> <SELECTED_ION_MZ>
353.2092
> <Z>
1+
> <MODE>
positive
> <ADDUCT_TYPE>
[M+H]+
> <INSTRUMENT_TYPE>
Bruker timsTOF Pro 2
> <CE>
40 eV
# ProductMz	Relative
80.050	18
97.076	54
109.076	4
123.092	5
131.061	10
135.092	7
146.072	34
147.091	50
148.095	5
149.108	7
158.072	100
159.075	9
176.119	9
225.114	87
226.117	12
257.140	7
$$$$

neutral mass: 352.2012
formula: C19H24N6O
groups: methoxy, tertiary amine, benzene ring, pyrrolidine, imidazole
smiles: COC1CC(c2nc(C)c(C)[nH]2)N(Cc2ncnn2-c2ccccc2)C1
